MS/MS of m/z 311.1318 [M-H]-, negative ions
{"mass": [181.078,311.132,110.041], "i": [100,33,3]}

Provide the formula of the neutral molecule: C17H17FN4O. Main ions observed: 181.078 C9H10FN2O-, 110.041 C6H5FN-. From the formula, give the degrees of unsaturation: 11. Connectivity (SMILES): c12ccc(CN(C)CC(=O)Nc3cccc(F)c3)cc1[nH]nc2. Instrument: Bruker timsTOF Pro 2. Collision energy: 20 eV. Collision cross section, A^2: 173.5.
